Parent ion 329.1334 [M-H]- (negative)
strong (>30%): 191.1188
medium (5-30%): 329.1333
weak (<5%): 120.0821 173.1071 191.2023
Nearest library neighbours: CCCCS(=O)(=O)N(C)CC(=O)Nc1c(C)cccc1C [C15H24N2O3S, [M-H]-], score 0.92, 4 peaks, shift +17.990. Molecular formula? C18H22N2O2S. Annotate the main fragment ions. 191.1188 C11H15N2O-. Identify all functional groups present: amide; benzene ring; thiophene. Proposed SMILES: Cc1cccc(C)c1NC(=O)CN(C)C(=O)CCc1cccs1. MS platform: Bruker timsTOF Pro 2. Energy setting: 20 eV. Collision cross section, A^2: 181.3.
